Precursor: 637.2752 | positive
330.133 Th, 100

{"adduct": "[2M+Na]+", "neutral_mass": "307.1433", "formula": "C17H17N5O", "rdbe": "12", "instrument": "Bruker timsTOF Pro 2", "collision_energy": "20 eV", "ccs": "255.8"}
